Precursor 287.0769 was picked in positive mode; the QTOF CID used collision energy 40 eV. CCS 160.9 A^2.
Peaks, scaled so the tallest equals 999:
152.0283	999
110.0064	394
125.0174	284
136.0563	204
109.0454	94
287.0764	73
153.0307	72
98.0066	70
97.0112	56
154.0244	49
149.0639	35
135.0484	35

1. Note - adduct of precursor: [M+H-CH3OH]+
2. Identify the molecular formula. C15H15FN4OS
3. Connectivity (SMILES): COCc1cc(F)ccc1NCc1nc(-c2cccs2)n[nH]1
